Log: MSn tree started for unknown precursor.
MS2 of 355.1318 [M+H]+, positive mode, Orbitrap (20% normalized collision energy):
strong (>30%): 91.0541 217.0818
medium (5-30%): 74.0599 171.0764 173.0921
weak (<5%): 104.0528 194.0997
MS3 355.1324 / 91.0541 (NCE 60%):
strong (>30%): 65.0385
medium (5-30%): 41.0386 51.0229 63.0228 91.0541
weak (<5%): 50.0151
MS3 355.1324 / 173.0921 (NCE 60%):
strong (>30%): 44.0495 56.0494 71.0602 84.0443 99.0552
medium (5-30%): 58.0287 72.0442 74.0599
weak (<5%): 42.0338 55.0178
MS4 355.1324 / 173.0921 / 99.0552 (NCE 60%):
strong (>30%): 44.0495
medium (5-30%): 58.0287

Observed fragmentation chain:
C16H23N2O5S+, minus C9H16N2O5S gives C7H7+
C16H23N2O5S+, minus C9H10O2S gives C7H13N2O3+, minus C3H6O2 gives C4H7N2O+
Formula: C16H22N2O5S
Smiles: CSCCC(NC(=O)OCc1ccccc1)C(=O)NC(C)C(=O)O
